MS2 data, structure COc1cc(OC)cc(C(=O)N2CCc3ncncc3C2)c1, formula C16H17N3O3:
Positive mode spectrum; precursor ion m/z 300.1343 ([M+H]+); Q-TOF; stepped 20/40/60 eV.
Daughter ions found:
peak_list <- data.frame(mass_to_charge = c(300.135, 165.055, 122.037, 137.061, 107.061, 107.014, 77.039, 107.050, 282.125, 119.061, 92.027, 80.050, 109.066, 94.043, 79.019, 283.108),
  relInt = c(1000, 556, 325, 266, 181, 97, 77, 62, 62, 47, 39, 30, 28, 28, 26, 23),
  ion = c("C16H18N3O3+", "C9H9O3+", NA, "C8H9O2+", "C6H7N2+", NA, "C6H5+", "C7H7O+", "C16H16N3O2+", "C7H7N2+", NA, NA, "C7H9O+", NA, NA, "C16H15N2O3+"))
